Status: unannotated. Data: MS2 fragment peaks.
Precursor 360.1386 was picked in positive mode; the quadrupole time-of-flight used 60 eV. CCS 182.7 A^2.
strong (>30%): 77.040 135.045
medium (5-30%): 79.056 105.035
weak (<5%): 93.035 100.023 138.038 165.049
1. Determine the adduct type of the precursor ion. [M+H]+
2. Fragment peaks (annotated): 165.049 C8H9N2S+; 135.045 C8H7O2+; 105.035 C7H5O+; 79.056 C6H7+; 77.040 C6H5+
3. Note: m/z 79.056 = C6H7+
4. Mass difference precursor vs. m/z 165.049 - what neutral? C10H13NO3
5. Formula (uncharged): C18H21N3O3S
6. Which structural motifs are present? amide, tertiary amine, benzene ring, pyrrolidine, thiazole
7. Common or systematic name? N-{1-[(1,3-dioxaindan-4-yl)methyl]-3-(4-methyl-1,3-thiazol-2-yl)pyrrolidin-3-yl}acetamide
8. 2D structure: CC(=O)NC1(c2nc(C)cs2)CCN(Cc2cccc3c2OCO3)C1
